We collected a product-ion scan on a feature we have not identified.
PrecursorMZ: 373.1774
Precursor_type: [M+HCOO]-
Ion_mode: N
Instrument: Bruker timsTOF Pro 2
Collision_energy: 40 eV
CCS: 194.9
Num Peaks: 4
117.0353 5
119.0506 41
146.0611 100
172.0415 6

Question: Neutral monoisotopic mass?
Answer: 328.1787
Question: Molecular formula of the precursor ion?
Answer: C20H25N2O5-
Question: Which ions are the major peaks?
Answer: 172.0415 C10H6NO2-, 146.0611 C9H8NO-, 119.0506 C8H7O-
Question: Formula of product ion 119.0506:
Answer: C8H7O-
Question: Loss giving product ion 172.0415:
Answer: C10H19NO3
Question: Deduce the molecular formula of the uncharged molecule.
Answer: C19H24N2O3
Question: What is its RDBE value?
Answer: 9
Question: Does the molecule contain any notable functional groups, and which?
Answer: urea, benzene ring, furan
Question: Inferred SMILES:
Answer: O=C(NCc1coc2ccccc12)NC1CCOC2(CCCC2)C1
Question: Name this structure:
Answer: 3-[(1-benzofuran-3-yl)methyl]-1-{6-oxaspiro[4.5]decan-9-yl}urea
